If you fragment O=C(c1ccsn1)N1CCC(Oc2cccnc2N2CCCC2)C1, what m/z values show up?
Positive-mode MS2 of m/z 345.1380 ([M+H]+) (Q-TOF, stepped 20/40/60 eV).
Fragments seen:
82.029: 0.033, 83.991: 0.036, 111.056: 0.023, 111.986: 0.173, 123.056: 0.197, 163.087: 0.119, 165.103: 0.535, 181.044: 0.047, 345.140: 1.000
